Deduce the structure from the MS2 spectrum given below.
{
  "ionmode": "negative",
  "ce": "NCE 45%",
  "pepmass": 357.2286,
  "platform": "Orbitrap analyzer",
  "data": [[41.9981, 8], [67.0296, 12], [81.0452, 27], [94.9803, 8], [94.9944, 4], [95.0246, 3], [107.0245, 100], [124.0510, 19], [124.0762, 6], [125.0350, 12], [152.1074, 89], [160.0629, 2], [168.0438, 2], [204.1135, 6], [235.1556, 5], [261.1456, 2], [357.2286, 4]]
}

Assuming [M-H]-, subtracting the adduct gives 357.2286 + 1.0073 = 358.2359 Da for the neutral.
Q: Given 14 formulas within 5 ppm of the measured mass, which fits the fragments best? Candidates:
C15H31ClN8 -0.4 ppm, 17%
C13H27FN10O +1.5 ppm, 91%
C20H30N4O2 -2.8 ppm, 94%
C20H30N4O2 (-2.8 ppm, RDBE 8) gives the best fit to the product ions.
Main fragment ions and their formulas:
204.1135 C11H14N3O-, loss of C9H15NO
152.1074 C9H14NO-, loss of C11H15N3O
124.0510 C5H6N3O-, loss of C15H23NO
107.0245 C5H3N2O-, loss of C15H26N2O
81.0452 C4H5N2-, loss of C16H24N2O2
67.0296 C3H3N2-, loss of C17H26N2O2
41.9981 CNO-, loss of C19H29N3O; cyanate
Substructures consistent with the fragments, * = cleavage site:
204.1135 *C1CCCN(C(=O)Cc2ccn[nH]2)CC1
152.1074 *N(C)C(=O)C1CC2(CCC2)C1
124.0510 *N(*)C(=O)Cc1ccn[nH]1
107.0245 *C(=O)Cc1ccn[nH]1
It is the C20H30N4O2 compound drawn as CN(C(=O)C1CC2(CCC2)C1)C1CCCN(C(=O)Cc2ccn[nH]2)CC1.
